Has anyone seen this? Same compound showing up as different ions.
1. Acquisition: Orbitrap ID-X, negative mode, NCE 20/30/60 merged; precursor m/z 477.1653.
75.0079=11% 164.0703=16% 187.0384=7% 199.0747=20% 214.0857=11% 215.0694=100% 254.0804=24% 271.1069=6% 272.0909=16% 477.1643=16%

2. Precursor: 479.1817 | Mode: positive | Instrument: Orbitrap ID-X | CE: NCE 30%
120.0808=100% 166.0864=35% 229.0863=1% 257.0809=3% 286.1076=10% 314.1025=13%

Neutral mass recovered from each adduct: 478.1726 from 477.1653 as [M-H]-; 478.1744 from 479.1817 as [M+H]+.
Q: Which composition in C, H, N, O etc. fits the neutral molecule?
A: C26H26N2O7
Q: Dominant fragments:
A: from the [M+H]+ precursor, 314.1025 C17H16NO5+, 286.1076 C16H16NO4+, 166.0864 C9H12NO2+, 120.0808 C8H10N+
Q: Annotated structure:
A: O=C(COc1ccc2c3c(c(=O)oc2c1)CCCC3)NCC(=O)NC(Cc1ccccc1)C(=O)O
Q: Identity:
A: EiM07-17378
